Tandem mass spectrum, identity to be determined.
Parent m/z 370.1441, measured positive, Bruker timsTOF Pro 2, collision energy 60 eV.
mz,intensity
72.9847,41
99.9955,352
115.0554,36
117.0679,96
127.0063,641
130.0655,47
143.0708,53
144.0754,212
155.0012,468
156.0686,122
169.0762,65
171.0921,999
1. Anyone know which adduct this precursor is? [M+H]+
2. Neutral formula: C19H20ClN5O
3. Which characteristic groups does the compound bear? amide; aniline nitrogen; benzene ring; pyridine; imidazole; aryl chloride
4. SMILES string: CC(Nc1ncc(C(=O)N(C)C)cc1Cl)c1cccc(-n2ccnc2)c1
